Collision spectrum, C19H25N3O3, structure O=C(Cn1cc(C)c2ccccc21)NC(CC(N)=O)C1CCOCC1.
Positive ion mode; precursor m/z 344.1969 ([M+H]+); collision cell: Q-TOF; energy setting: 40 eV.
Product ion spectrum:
mz | height | ion
144.081 | 100 | C10H10N+
93.070 | 13 | C7H9+
91.054 | 8 | C7H7+
77.039 | 6 | C6H5+
172.076 | 5 | C11H10NO+
151.076 | 4 | C9H11O2+
152.079 | 4 | 
240.139 | 3 | C16H18NO+
